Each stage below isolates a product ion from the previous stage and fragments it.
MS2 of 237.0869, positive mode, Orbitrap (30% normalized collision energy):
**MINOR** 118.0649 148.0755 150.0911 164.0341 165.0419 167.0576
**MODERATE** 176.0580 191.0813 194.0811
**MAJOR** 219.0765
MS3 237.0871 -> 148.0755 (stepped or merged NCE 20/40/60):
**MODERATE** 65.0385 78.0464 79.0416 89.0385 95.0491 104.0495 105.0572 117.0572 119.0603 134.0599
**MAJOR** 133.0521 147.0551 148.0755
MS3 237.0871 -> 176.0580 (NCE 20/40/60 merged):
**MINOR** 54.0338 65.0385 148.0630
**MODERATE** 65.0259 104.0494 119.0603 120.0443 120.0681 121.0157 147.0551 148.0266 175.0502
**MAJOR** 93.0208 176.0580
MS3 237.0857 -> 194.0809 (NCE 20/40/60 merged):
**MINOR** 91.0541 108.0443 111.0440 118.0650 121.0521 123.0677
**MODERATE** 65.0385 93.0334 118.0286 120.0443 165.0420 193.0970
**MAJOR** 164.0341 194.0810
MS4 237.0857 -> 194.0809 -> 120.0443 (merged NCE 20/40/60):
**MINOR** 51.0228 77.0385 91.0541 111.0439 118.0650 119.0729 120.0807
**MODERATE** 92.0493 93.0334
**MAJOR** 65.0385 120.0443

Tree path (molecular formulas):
C11H13N2O4+ -(C2H3NO3)-> C9H10NO+
C11H13N2O4+ -(C2H5O2)-> C9H8N2O2+
C11H13N2O4+ -(CHNO)-> C10H12NO3+ -(C3H6O2)-> C7H6NO+
- What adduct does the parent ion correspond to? [M+H]+
- State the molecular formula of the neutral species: C11H12N2O4
- Name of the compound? 4-methoxy-3-(2-oxoimidazolidin-1-yl)benzoic acid
- Deduced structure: COc1ccc(C(=O)O)cc1N1CCNC1=O
